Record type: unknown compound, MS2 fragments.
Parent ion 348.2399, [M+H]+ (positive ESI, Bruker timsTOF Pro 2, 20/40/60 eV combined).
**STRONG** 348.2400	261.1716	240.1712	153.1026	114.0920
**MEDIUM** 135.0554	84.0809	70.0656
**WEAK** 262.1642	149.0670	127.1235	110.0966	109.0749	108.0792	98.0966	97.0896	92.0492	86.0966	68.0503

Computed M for [M+H]+: 348.2399 - 1.0073 = 347.2326
Taking C18H29N5O2 from the 13 candidates at 10 ppm (+1.4 ppm error, RDBE 7).
Observed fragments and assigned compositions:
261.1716 C14H21N4O+, loss of morpholine (C4H9NO)
240.1712 C12H22N3O2+, loss of C6H8N2
153.1026 C8H13N2O+, loss of C10H17N3O
135.0554 C7H7N2O+, loss of C11H23N3O
114.0920 C6H12NO+, loss of C12H18N4O
84.0809 C5H10N+, loss of C13H20N4O2
70.0656 C4H8N+, loss of C14H22N4O2; pyrrolinium (proline/pyrrolidine immonium)
The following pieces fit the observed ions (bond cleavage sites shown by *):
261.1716 *CCN1CCC(CNC(=O)NCc2cccnc2)C1
240.1712 *C(=O)NCC1CCN(CCN2CCOCC2)C1
153.1026 *CCN1CCC(CNC(*)=O)C1
135.0554 *C(=O)NCc1cccnc1
The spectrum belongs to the C18H29N5O2 compound N(Cc1cccnc1)C(=O)NCC1CCN(CCN2CCOCC2)C1.
